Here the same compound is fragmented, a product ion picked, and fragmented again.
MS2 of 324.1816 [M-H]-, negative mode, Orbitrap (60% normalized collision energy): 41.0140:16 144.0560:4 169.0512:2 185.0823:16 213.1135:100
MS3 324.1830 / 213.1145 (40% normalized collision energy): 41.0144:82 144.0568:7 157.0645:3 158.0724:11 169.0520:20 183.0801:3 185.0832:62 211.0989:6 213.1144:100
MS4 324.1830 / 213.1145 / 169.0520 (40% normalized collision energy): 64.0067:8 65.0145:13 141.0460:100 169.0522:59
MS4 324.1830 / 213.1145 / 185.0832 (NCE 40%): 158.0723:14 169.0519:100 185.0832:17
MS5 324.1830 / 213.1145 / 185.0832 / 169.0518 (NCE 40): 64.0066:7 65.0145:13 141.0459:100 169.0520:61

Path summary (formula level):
C18H22N5O-, minus C6H9NO gives C12H13N4-, minus C3H8 gives C9H5N4-
C18H22N5O-, minus C6H9NO gives C12H13N4-, minus C2H4 gives C10H9N4-, minus CH4 gives C9H5N4-
{"formula": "C18H23N5O", "smiles": "O=C(NC1CCCC1)N1CCCC1c1nc(-c2ccccc2)n[nH]1"}
